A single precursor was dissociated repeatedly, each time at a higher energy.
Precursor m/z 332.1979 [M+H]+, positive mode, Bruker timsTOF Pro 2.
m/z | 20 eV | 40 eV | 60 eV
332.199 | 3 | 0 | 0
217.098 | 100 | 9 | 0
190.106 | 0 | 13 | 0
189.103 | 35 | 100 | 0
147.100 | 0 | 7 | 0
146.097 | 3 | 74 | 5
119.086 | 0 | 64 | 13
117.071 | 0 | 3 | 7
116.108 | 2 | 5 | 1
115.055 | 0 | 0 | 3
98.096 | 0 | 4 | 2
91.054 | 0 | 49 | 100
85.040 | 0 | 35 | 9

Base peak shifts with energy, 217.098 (C12H13N2O2+) first, then 91.054 (C7H7+) at the top of the ramp.
{"formula": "C18H25N3O3", "smiles": "CC1CCC(O)CN1C(=O)CN1CCC(c2ccccc2)NC1=O"}
